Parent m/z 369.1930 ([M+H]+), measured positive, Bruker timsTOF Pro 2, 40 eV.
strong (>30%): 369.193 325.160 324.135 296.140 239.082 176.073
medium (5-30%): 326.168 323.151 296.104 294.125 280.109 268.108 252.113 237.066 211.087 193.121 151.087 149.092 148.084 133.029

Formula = C20H24N4O3
Smiles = Cc1nc(N2CCOCC2)ccc1NC(=O)c1cccc(C(=O)N(C)C)c1
